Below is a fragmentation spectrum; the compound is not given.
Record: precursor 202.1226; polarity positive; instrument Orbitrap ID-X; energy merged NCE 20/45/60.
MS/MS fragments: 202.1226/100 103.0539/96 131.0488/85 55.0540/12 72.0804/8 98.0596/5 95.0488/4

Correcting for [M+H]+, the parent compound comes out at 202.1226 - 1.0073 = 201.1153 Da.
Within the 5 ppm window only C13H15NO is returned (error -0.2 ppm, RDBE 7).
Product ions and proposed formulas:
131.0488 C9H7O+, loss of pyrrolidine (C4H9N)
103.0539 C8H7+, loss of C5H9NO
98.0596 C5H8NO+, loss of C8H8
95.0488 C6H7O+, loss of C7H9N
72.0804 C4H10N+, loss of C9H6O
55.0540 C4H7+, loss of C9H9NO
Which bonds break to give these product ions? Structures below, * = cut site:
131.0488 *C(=O)C=Cc1ccccc1
103.0539 *C=Cc1ccccc1
98.0596 *C(=O)N1CCCC1
72.0804 *N1CCCC1
Compound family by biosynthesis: Alkaloids; Lysine alkaloids; Piperidine alkaloids
Thus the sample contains 1-Cinnamoylpyrrolidine (C13H15NO), drawn as O=C(C=Cc1ccccc1)N1CCCC1.
